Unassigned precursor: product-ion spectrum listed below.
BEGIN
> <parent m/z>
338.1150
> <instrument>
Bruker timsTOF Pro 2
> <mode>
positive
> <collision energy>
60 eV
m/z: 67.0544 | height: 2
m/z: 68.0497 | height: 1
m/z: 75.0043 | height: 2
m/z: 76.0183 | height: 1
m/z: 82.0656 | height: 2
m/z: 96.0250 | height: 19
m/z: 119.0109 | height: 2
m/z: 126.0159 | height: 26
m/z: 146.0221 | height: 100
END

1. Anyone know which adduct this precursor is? [M+H]+
2. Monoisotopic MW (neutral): 337.1072
3. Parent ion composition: C13H19F3N3O2S+
4. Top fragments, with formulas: 146.0221 C6H3F3N+
5. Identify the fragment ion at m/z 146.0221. C6H3F3N+
6. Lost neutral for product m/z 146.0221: C7H16N2O2S
7. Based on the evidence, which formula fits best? C13H18F3N3O2S
8. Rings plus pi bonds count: 5
9. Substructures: tertiary amine, sulfonamide, pyridine, trifluoromethyl
10. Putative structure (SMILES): CN(C)C(CNS(=O)(=O)c1ccc(C(F)(F)F)nc1)C1CC1
